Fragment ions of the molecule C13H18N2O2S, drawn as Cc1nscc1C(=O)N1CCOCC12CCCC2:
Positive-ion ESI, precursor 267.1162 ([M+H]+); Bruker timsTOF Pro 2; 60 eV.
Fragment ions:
strong (>30%): 126.001 [C5H4NOS+] 84.974
medium (5-30%): 98.006 [C4H4NS+] 79.054 [C6H7+] 81.070 [C6H9+] 125.017 [C5H5N2S+]
weak (<5%): 77.039 [C6H5+] 83.990 [C3H2NS+]
Ion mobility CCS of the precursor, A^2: 157.7
